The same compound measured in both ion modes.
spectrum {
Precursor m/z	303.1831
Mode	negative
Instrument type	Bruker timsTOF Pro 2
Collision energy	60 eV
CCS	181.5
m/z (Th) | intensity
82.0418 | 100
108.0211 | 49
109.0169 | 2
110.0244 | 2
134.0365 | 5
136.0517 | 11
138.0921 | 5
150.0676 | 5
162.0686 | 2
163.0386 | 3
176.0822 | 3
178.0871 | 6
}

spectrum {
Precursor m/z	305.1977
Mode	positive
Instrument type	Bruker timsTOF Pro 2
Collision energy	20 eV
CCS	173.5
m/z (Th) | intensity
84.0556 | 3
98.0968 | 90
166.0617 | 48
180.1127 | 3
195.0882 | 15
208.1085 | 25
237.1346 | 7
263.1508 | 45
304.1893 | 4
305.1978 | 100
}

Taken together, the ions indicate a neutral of 304.1904 from 303.1831 as [M-H]-, 304.1904 from 305.1977 as [M+H]+.
- What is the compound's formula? C16H24N4O2
- Interpreted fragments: from the [M+H]+ precursor, 263.1508 C13H19N4O2+; 208.1085 C10H14N3O2+; 195.0882 C8H11N4O2+; 166.0617 C7H8N3O2+; 98.0968 C6H12N+
- Identify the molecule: 1-cyclopentyl-5-oxo-N-[1-(propan-2-yl)-1H-pyrazol-5-yl]pyrrolidine-3-carboxamide
- Suggested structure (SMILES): CC(C)n1nccc1NC(=O)C1CC(=O)N(C2CCCC2)C1
